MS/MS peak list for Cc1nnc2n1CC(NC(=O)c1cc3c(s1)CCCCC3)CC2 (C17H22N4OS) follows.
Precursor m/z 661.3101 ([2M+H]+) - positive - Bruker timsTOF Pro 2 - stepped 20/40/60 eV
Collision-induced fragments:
331.1588 = 100
179.0536 = 11
154.0988 = 4
136.0878 = 3
CCS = 276.3
